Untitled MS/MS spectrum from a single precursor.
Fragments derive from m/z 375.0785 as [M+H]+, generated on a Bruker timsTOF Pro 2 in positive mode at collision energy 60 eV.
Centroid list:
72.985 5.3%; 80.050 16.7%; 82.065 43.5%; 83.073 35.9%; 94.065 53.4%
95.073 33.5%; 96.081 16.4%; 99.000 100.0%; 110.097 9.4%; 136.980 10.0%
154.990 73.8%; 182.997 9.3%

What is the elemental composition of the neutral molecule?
C15H19ClN2O5S
Structure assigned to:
4-{[4-(carbamoylmethyl)azepan-1-yl]sulfonyl}-2-chlorobenzoic acid
Structure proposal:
NC(=O)CC1CCCN(S(=O)(=O)c2ccc(C(=O)O)c(Cl)c2)CC1
